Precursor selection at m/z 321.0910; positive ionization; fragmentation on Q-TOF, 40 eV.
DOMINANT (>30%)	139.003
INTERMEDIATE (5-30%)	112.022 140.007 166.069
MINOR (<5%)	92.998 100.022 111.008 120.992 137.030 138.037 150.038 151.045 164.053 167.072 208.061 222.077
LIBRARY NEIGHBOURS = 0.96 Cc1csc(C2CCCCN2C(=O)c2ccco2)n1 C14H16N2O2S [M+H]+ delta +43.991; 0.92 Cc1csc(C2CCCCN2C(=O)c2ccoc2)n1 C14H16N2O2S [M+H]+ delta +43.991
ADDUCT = [M+H]+
CANDIDATE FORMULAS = C13H10F2N6O2 (+1.2 ppm), C15H16N2O4S (+2.0 ppm), C10H22FO6PS (-6.7 ppm), C9H16ClF3N4O3 (-8.1 ppm); 78 CHNOPSFCl formulas within 10 ppm
FORMULA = C15H16N2O4S
GROUPS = carboxylic acid; amide; piperidine; furan; thiazole
SMILES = Cc1csc(C2CCCCN2C(=O)c2cc(C(=O)O)co2)n1
